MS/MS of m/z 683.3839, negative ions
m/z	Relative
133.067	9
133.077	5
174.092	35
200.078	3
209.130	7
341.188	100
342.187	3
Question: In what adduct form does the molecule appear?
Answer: [2M-H]-
Question: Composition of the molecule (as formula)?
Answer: C20H26N2O3
Question: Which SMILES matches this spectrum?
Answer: Cc1c(C(C)NC(=O)NC2CCCC3OCCC23)oc2ccccc12
Question: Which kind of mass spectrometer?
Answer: Bruker timsTOF Pro 2
Question: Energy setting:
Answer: 20/40/60 eV combined
